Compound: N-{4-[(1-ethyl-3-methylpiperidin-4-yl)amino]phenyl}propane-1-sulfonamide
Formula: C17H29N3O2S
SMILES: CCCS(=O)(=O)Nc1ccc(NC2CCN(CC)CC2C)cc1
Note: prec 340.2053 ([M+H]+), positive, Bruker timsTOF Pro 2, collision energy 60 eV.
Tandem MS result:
82.066 3 C5H8N+
84.081 8 C5H10N+
98.097 5 C6H12N+
112.113 100 C7H14N+
126.128 11 C8H16N+
Collision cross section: 190.5
